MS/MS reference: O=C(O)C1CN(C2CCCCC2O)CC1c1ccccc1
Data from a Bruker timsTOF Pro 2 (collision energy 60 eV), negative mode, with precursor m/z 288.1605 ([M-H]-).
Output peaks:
144.081 (0.025) [C10H10N-] 142.064 (0.026) [C10H8N-] 118.067 (0.040) [C8H8N-] 117.071 (1.000) [C9H9-] 115.055 (0.665) [C9H7-] 112.077 (0.168) [C6H10NO-] 110.061 (0.038) [C6H8NO-] 83.050 (0.023) [C5H7O-]
